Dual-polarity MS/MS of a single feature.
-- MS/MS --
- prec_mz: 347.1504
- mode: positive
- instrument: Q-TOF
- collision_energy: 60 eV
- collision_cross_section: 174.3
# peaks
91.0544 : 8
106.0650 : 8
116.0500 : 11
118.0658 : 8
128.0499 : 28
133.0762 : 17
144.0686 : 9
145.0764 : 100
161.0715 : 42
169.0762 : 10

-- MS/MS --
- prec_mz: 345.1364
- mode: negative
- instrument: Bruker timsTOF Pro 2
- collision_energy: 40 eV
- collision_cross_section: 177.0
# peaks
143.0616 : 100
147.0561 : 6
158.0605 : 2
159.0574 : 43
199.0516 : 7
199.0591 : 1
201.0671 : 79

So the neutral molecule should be 346.1431 from 347.1504 as [M+H]+, 346.1437 from 345.1364 as [M-H]-.
{"formula": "C20H18N4O2", "fragments": "from the [M+H]+ precursor, 161.0715 C9H9N2O+, 145.0764 C9H9N2+, 133.0762 C8H9N2+, 128.0499 C9H6N+, 116.0500 C8H6N+", "smiles": "Cc1[nH]c(=O)c(C#N)c(C)c1CCC(=O)Nc1cccc2cccnc12"}
